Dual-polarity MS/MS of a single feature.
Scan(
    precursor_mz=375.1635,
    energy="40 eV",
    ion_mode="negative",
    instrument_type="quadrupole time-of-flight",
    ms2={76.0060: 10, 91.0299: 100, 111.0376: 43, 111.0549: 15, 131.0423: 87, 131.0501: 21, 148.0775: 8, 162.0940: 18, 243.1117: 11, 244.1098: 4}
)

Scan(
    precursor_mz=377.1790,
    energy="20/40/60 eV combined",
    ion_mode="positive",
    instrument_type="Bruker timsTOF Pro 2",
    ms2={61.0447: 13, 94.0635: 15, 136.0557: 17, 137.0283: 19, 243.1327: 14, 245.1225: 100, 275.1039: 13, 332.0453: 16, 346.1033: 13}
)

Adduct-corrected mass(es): 376.1708 from 375.1635 as [M-H]-, 376.1717 from 377.1790 as [M+H]+.
Formula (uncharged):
C19H22F2N4O2
Product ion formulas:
from the [M-H]- precursor, 243.1117 C14H15N2O2-; 131.0501 C9H7O-; 131.0423 C5H5F2N2-; 111.0549 C5H7N2O-; 91.0299 C5H3N2-
Connectivity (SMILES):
Cn1cc(C(=O)NC2CCN(C(=O)CCc3ccccc3)C2)c(C(F)F)n1
